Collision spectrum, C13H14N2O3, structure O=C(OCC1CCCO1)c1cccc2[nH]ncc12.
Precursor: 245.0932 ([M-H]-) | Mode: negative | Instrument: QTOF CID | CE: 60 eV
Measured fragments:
116.0374 (100), 115.0295 (31, C7H3N2-), 88.0324 (22), 89.0274 (17), 88.0195 (16)
CCS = 158.3
